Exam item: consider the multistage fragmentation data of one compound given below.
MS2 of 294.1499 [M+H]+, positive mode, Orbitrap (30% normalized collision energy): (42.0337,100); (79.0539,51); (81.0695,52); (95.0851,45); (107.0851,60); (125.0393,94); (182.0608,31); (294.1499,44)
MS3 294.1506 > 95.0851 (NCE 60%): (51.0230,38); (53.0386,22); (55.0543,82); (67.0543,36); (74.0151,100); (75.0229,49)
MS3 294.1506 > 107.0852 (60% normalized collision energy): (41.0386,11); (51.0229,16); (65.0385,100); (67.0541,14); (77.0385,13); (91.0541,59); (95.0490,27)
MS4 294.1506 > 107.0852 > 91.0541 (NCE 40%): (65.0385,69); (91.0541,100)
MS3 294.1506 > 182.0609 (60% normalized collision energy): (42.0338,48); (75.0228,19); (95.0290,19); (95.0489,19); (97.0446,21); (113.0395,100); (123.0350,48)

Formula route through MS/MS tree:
C16H21FNO3+ -(C9H10FNO3)-> C7H11+
C16H21FNO3+ -(C8H10FNO3)-> C8H11+ -(CH4)-> C7H7+
C16H21FNO3+ -(C7H12O)-> C9H9FNO2+
Question: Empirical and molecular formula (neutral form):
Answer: C16H20FNO3
Question: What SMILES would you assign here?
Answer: O=C(COc1cccc(F)c1)N1CC(C2CCOCC2)C1
